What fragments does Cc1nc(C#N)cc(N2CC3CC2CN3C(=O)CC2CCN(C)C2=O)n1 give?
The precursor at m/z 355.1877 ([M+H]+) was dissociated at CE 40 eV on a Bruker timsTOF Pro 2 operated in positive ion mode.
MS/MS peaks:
+ (up to 5%):
216.1249, 199.0985, 94.0657, 84.0815
++ (5 to 30%):
122.0605, 112.0762
+++ (over 30%):
140.0711
Ion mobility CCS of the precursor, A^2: 194.2
